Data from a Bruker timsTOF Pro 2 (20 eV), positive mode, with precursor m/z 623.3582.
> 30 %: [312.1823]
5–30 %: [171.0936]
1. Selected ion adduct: [2M+H]+
2. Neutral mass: 311.1746
3. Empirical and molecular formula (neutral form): C17H21N5O
4. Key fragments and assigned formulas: 312.1823 C17H22N5O+; 171.0936 C11H11N2+
5. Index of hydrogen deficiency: 10
6. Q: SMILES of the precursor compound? Cc1nn(-c2ccccc2)cc1CNc1nnc(C(C)(C)C)o1
